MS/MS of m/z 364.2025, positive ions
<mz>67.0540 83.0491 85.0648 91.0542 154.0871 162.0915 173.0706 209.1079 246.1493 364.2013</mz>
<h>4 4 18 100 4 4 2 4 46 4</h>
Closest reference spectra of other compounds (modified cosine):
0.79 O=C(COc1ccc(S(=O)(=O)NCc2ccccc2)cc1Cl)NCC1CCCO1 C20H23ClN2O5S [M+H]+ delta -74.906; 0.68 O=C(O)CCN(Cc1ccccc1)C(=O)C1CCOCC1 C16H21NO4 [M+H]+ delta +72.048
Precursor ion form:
[M+H]+
Which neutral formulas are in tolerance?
C22H25N3O2 (+1.5 ppm), C14H29N5O4S (+3.3 ppm), C11H27F2N5O6 (+6.3 ppm), C11H25N9O5 (-7.3 ppm), C27H25N (-9.6 ppm); 43 CHNOPSFCl formulas within 10 ppm
Based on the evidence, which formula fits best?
C22H25N3O2
Which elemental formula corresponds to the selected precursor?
C22H26N3O2+
functional_groups:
amide, benzene ring, imidazole
Structure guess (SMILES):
O=C(CCn1cnc2ccccc21)N(Cc1ccccc1)CC1CCCO1
Instrument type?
Bruker timsTOF Pro 2
CE:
40 eV
Collision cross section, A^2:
184.0
